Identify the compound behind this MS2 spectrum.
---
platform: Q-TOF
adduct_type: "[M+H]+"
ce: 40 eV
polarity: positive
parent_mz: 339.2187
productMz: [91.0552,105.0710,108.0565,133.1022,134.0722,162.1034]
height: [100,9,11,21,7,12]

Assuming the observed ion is [M+H]+, M is 339.2187 - 1.0073 = 338.2114 Da.
Mass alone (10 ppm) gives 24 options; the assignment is C20H26N4O, error +2.3 ppm, RDBE 10.
Major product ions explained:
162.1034 C9H12N3+, loss of C11H15NO
134.0722 C7H8N3+, loss of C13H19NO
133.1022 C10H13+, loss of C10H14N4O
108.0565 C5H6N3+, loss of C15H21NO
91.0552 C7H7+, loss of C13H20N4O; benzyl/tropylium
Bond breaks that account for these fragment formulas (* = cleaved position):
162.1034 *C1CCN(c2ncccn2)CC1
133.1022 *C(C)(C)Cc1ccccc1
91.0552 *Cc1ccccc1
Confirmed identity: 2,2-dimethyl-3-phenyl-N-[1-(pyrimidin-2-yl)piperidin-4-yl]propanamide, C20H26N4O, CC(C)(Cc1ccccc1)C(=O)NC1CCN(c2ncccn2)CC1
